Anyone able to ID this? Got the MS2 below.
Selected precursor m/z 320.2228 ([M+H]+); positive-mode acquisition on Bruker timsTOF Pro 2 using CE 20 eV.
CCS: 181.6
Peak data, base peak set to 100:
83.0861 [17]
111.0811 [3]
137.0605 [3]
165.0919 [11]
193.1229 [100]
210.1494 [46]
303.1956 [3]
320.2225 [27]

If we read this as [M+H]+, the neutral should be 320.2228 - 1.0073 = 319.2155 Da.
Against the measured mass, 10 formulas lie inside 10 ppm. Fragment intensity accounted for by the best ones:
C12H29N7OS +0.3 ppm, 100%
C19H29NO3 +2.4 ppm, 100%
C14H30ClN5O +5.1 ppm, 100%
C13H30N5O2P +5.7 ppm, 38%
C12H26FN7O2 +7.3 ppm, 38%
Result: C19H29NO3 (+2.4 ppm, RDBE 6). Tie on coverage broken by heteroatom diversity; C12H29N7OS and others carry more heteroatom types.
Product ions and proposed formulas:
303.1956 C19H27O3+, loss of ammonia (H3N)
210.1494 C12H20NO2+, loss of C7H10O
193.1229 C12H17O2+, loss of C7H13NO
165.0919 C10H13O2+, loss of C9H17NO
137.0605 C8H9O2+, loss of C11H21NO
83.0861 C6H11+, loss of C13H19NO3
Structural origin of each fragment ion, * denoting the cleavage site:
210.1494 *NCCc1ccc(OCC)c(OCC)c1
193.1229 *CCc1ccc(OCC)c(OCC)c1
165.0919 *c1ccc(OCC)c(OCC)c1
83.0861 *C1CCCCC1
Conclusion: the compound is c1c(CCNC(=O)C2CCCCC2)ccc(OCC)c1OCC, formula C19H29NO3.
